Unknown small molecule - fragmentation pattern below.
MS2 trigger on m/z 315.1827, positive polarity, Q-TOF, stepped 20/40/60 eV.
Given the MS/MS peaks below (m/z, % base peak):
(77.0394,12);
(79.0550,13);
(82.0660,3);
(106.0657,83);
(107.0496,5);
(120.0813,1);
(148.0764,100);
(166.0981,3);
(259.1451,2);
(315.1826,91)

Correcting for [M+H]+, the parent compound comes out at 315.1827 - 1.0073 = 314.1754 Da.
At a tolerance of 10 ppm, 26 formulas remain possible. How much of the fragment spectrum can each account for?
C10H22N10S +1.5 ppm, 100%
C17H22N4O2 +3.7 ppm, 100%
C12H23ClN8 +6.4 ppm, 100%
The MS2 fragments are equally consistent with C17H22N4O2 and with C10H22N10S; C17H22N4O2 is the formula (+3.7 ppm, RDBE 9).
Annotated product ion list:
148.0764 C9H10NO+, loss of C8H13N3O
106.0657 C7H8N+, loss of C10H15N3O2
79.0550 C6H7+, loss of C11H16N4O2
77.0394 C6H5+, loss of C11H18N4O2; phenyl
The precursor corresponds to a C17H22N4O2 species with structure CC(=O)Nc1cccc(CN2CCC(c3nc(C)no3)CC2)c1.
